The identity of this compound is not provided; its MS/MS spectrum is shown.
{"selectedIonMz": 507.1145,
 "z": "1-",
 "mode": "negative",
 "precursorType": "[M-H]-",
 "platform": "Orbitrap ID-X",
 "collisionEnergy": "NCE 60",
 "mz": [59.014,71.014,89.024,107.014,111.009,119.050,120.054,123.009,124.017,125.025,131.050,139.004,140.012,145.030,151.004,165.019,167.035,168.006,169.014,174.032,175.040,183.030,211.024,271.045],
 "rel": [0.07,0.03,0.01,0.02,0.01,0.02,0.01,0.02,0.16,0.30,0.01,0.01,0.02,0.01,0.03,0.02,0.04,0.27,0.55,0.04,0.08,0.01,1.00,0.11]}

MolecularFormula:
C23H24O13
Molecule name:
5,8-dihydroxy-4-oxo-1,2,3,4-tetrahydro-1-naphthalenyl 6-o-(3,4,5-trihydroxybenzoyl)-beta-d-glucopyranoside
Please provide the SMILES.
O=C(OCC1OC(OC2CCC(=O)c3c(O)ccc(O)c32)C(O)C(O)C1O)c1cc(O)c(O)c(O)c1
